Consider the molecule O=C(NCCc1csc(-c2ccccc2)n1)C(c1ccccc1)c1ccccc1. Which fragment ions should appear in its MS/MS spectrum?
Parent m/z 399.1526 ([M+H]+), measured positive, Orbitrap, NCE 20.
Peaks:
strong (>30%): 205.0794 [C11H13N2S+] 399.1529 [C25H23N2OS+]
medium (5-30%): 167.0855 [C13H11+] 188.0528 [C11H10NS+]
